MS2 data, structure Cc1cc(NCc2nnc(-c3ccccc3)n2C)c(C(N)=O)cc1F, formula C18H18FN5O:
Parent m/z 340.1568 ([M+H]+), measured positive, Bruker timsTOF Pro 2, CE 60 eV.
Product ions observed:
77.039: 16% C6H5+
83.030: 7%
91.055: 4% C7H7+
103.055: 5%
104.050: 3% C7H6N+
109.045: 28% C7H6F+
116.050: 3% C8H6N+
118.065: 100% C8H8N+
119.063: 19%
133.076: 4% C8H9N2+
134.040: 9% C8H5FN+
136.056: 15% C8H7FN+
137.040: 7% C8H6FO+
160.087: 38% C9H10N3+
164.051: 63% C9H7FNO+
172.088: 9%
